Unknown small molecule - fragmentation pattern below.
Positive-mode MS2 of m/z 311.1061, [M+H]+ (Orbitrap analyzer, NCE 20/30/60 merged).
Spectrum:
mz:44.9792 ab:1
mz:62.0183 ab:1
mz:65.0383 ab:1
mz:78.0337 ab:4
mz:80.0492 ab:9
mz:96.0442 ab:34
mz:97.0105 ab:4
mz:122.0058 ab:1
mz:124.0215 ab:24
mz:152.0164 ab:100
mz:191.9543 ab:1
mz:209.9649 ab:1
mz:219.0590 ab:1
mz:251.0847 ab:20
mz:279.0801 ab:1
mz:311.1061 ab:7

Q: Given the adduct [M+H]+, what is the neutral mass? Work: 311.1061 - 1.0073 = 310.0988 Da.
29 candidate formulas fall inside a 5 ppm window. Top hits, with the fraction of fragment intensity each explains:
C14H18N2O4S +0.3 ppm, 99%
C9H19ClN6O2S +3.1 ppm, 48%
C8H19N6O3PS +3.6 ppm, 99%
Candidate C14H18N2O4S preferred (+0.3 ppm, RDBE 7); candidates such as C8H19N6O3PS achieve the same coverage only with more heteroatom kinds.
Fragments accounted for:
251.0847 C12H15N2O2S+, loss of C2H4O2
152.0164 C7H6NOS+, loss of C7H13NO3
124.0215 C6H6NS+, loss of C8H13NO4
96.0442 C5H6NO+, loss of C9H13NO3S
80.0492 C5H6N+, loss of C9H13NO4S
78.0337 C5H4N+, loss of C9H15NO4S
Substructure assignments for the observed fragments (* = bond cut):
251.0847 *C1CC(OC)CN1C(=O)c1cccnc1SC
152.0164 *C(=O)c1cccnc1SC
124.0215 *c1cccnc1SC
96.0442 *C1CC(OC)CN1*
Output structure COC(=O)C1CC(OC)CN1C(=O)c1cccnc1SC, formula C14H18N2O4S.
